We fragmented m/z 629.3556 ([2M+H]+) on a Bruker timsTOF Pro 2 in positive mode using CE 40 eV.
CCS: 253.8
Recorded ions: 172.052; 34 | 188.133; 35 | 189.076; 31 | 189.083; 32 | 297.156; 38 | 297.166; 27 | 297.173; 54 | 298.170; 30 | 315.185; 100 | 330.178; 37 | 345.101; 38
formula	C17H22N4O2
fragments	297.173 C17H21N4O+, 189.076 C9H9N4O+, 172.052 C9H6N3O+
smiles	CC1(CNC(=O)c2cnn(-c3ccccc3)n2)CCCCC1O
